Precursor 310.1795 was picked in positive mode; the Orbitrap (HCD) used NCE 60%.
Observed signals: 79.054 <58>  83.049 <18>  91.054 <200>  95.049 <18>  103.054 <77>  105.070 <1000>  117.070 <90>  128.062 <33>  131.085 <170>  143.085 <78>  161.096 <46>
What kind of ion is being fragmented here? [M+H]+. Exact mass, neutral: 309.1729. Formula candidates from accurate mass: C10H21F2N7O2 (-0.8 ppm), C15H23F4NO (+2.1 ppm), C20H23NO2 (-2.1 ppm), C13H20FN7O (+2.9 ppm), C14H28ClNO4 (+5.0 ppm); 11 CHNOPSFCl formulas within 5 ppm. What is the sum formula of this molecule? C20H23NO2. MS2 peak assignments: 161.096 C11H13O+, 143.085 C11H11+, 131.085 C10H11+, 117.070 C9H9+, 105.070 C8H9+, 103.054 C8H7+, 91.054 C7H7+, 79.054 C6H7+. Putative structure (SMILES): CC(NC(=O)C1(c2ccccc2)CCOCC1)c1ccccc1.
